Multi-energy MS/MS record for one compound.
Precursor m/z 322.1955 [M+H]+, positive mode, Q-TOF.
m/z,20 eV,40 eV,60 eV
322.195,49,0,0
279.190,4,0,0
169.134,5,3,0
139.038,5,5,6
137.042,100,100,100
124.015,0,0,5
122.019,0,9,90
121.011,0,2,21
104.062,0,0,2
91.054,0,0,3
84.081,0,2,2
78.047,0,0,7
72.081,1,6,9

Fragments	137.042 C8H9S+; 122.019 C7H6S+; 121.011 C7H5S+
Formula	C17H27N3OS
Smiles	CCN(C)CC1CCN(C(=O)NCc2ccc(SC)cc2)C1
Name	3-{[ethyl(methyl)amino]methyl}-N-{[4-(methylsulfanyl)phenyl]methyl}pyrrolidine-1-carboxamide
